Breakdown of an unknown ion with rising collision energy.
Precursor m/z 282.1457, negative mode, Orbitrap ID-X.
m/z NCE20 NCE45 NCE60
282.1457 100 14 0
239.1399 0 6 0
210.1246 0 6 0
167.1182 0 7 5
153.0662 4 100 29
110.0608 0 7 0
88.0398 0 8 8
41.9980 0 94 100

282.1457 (C13H20N3O4-) rules the low-energy spectrum, and 41.9980 (CNO-) rules the high-energy one.
Precursor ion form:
[M-H]-
Molecular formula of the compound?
C13H21N3O4
Predicted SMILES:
COCC(=O)NCCCN1C(=O)NC2(CCCC2)C1=O
